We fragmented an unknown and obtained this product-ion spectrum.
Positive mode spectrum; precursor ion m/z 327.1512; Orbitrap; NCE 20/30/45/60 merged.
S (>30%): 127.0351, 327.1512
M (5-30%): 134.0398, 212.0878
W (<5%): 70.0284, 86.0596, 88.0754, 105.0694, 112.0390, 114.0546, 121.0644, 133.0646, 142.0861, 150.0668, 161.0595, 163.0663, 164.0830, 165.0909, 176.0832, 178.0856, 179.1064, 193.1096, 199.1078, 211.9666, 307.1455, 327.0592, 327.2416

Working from [M+H]+: M = 327.1512 - 1.0073 = 326.1439 Da.
With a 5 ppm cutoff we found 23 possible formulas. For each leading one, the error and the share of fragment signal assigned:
C16H20F2N2O3 -0.8 ppm, 100%
C11H26N4O3S2 -2.2 ppm, 86%
C10H21F2N6O2P +2.3 ppm, 89%
C9H17F3N8O2 +3.9 ppm, 80%
Going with C16H20F2N2O3 here - most fragments fit it, -0.8 ppm off, RDBE 7.
Top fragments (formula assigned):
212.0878 C11H12F2NO+, loss of C5H9NO2
134.0398 C8H5FN+, loss of C8H16FNO3
127.0351 C7H5F2+, loss of C9H16N2O3
114.0546 C5H8NO2+, loss of C11H13F2NO
Fragment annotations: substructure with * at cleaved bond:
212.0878 *C1CN(Cc2ccc(F)c(F)c2)CCO1
127.0351 *Cc1ccc(F)c(F)c1
114.0546 *C(=O)N1CCOCC1
Final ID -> O=C(C1CN(Cc2ccc(F)c(F)c2)CCO1)N1CCOCC1 | C16H20F2N2O3
